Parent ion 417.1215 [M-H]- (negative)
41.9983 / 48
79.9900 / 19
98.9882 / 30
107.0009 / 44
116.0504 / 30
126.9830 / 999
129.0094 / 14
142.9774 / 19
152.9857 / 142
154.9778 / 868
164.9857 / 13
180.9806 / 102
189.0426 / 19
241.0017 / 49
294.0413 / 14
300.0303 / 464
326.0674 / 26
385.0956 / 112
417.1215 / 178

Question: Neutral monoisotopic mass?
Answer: 418.1295
Question: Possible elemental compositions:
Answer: C15H18N10O3S (+0.9 ppm), C21H23ClN2O5 (-1.8 ppm), C12H25ClFN6O5P (-2.1 ppm), C21H19N6O2P (-4.6 ppm); 99 CHNOPSFCl formulas within 5 ppm
Question: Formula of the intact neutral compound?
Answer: C21H23ClN2O5
Question: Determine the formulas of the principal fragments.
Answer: 385.0956 C20H18ClN2O4-, 180.9806 C7H2ClN2O2-, 154.9778 C6H2ClNO2-, 152.9857 C6H2ClN2O-, 126.9830 C5H2ClNO-
Question: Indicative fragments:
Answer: 41.9983 = cyanate
Question: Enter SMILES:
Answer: O1CCC(Oc2ncc(C(=O)NC(Cc3ccccc3)C(=O)OC)cc2Cl)CC1
Question: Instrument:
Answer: Orbitrap ID-X, MSn scans merged into one pseudo-MS2
Question: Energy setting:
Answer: NCE 20/30/40/60 merged
